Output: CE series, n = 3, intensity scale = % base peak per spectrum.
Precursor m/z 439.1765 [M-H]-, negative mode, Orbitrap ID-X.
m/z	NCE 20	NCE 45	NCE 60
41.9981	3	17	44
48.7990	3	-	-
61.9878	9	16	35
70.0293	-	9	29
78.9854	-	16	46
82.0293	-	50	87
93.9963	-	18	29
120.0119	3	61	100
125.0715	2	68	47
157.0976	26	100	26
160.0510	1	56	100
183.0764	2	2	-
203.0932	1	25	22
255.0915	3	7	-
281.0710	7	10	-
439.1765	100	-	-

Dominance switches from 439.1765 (C18H27N6O5S-) to 120.0119 (C3H6NO2S-) across the collision energy range.
Question: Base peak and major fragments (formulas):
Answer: 157.0976 C7H13N2O2-; 125.0715 C6H9N2O-; 120.0119 C3H6NO2S-; 93.9963 CH4NO2S-; 82.0293 C4H4NO-; 78.9854 CH3O2S-; 70.0293 C3H4NO-; 41.9981 CNO-
Question: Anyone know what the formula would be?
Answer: C18H28N6O5S
Question: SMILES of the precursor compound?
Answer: COCCN1CCN(C(=O)Nc2ccc(N3CCN(S(C)(=O)=O)CC3)nc2)CC1=O
